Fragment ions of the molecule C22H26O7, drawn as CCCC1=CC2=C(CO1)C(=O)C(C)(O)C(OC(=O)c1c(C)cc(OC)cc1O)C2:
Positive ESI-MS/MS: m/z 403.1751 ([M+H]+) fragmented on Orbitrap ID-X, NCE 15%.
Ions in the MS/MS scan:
<peaks>
mz:165.055 int:999 "C9H9O3+"
mz:203.107 int:22 "C13H15O2+"
mz:221.118 int:207 "C13H17O3+"
</peaks>
